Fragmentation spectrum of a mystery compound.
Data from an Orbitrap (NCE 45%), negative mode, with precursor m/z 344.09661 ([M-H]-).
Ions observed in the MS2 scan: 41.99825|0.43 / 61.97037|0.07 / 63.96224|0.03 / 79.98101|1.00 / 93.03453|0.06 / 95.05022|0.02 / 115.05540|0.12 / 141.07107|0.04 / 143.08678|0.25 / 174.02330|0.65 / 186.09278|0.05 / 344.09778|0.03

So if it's [M-H]-, the molecule itself is 344.09661 + 1.0073 = 345.1039 Da.
37 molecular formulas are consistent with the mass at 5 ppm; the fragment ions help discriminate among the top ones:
C10H21ClFN5O3S +0.3 ppm, 96%
C18H19NO4S +1.2 ppm, 100%
C15H20FNO5S -2.1 ppm, 100%
C13H20ClN5O2S +3.7 ppm, 100%
C12H20N5O3PS +4.2 ppm, 100%
Equal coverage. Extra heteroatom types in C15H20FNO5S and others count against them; C18H19NO4S stands (+1.2 ppm, RDBE 10).
Product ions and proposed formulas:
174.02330 C6H8NO3S-, loss of C12H10O
143.08678 C11H11-, loss of C7H7NO4S
115.05540 C9H7-, loss of C9H11NO4S
79.98101 H2NO2S-, loss of C18H16O2
41.99825 CNO-, loss of C17H18O3S; cyanate
Formula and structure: C18H19NO4S; C(=O)(NS(=O)(=O)c1cc(C)oc1C)C1CC12CCc1ccccc12
